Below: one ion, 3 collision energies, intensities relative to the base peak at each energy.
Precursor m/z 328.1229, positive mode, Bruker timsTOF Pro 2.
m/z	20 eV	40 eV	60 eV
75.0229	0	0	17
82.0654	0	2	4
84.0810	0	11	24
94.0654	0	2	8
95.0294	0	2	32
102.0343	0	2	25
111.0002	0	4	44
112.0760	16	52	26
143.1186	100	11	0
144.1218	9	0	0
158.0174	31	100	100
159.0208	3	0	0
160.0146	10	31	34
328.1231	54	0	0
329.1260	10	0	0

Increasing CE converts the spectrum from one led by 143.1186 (C7H15N2O+) to one led by 158.0174 (C7H6ClFN+).
adduct	[M+H]+
fragments	158.0174 C7H6ClFN+; 143.1186 C7H15N2O+; 112.0760 C6H10NO+; 111.0002 C6H4Cl+; 102.0343 C7H4N+; 95.0294 C6H4F+; 84.0810 C5H10N+; 75.0229 C6H3+
formula	C15H19ClFN3O2
smiles	C1CN(C(=O)CNc2c(F)cccc2Cl)CCC1C(=O)NC
